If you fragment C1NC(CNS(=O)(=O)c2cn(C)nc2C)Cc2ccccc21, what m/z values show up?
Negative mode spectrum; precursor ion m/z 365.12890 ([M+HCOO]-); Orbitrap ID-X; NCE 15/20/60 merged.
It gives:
strong (>30%): 174.03357 319.12337
medium (5-30%): 44.99770 95.06098 159.02275
weak (<5%): 77.96501 133.00729
